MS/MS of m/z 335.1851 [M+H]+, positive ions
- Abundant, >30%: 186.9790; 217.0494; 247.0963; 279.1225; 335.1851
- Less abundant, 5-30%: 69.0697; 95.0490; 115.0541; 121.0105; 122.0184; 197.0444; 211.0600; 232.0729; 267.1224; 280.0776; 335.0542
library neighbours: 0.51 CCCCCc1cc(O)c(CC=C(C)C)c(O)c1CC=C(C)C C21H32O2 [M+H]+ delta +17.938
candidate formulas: C19H26O5 (-0.6 ppm), C20H30S2 (-3.2 ppm), C20H22N4O (-4.6 ppm), C10H25F3N6OS (+4.7 ppm); 17 CHNOPSFCl formulas within 5 ppm
formula: C19H26O5
fragments: 279.1225 C15H19O5+, 267.1224 C14H19O5+, 247.0963 C14H15O4+, 232.0729 C13H12O4+, 217.0494 C12H9O4+, 211.0600 C10H11O5+, 197.0444 C9H9O5+, 69.0697 C5H9+
smiles: COC(=O)c1c2c(c(OC)c3c1CCC(C)(C)O3)OC(C)(C)CC2
instrument: Orbitrap ID-X, MSn scans merged into one pseudo-MS2
collision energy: NCE 20/30/40/60 merged
